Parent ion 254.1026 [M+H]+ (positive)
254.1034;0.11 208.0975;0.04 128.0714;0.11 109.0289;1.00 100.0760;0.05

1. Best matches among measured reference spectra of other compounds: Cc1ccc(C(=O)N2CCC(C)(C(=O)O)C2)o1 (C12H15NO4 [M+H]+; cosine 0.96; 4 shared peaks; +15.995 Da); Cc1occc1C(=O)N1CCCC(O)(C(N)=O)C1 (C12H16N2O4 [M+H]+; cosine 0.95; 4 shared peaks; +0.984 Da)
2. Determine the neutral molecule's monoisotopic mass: 253.0950
3. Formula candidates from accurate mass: C12H15NO5 (+1.2 ppm), C13H19NS2 (-2.2 ppm), C7H16ClN5O3 (+4.6 ppm), C13H16FNOS (+6.6 ppm), C10H12FN5O2 (-8.6 ppm); 10 CHNOPSFCl formulas within 10 ppm
4. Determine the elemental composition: C12H15NO5
5. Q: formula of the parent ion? C12H16NO5+
6. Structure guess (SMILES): Cc1occc1C(=O)N1CCCC(O)(C(=O)O)C1
7. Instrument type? Bruker timsTOF Pro 2
8. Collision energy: 20 eV
9. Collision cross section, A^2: 151.6
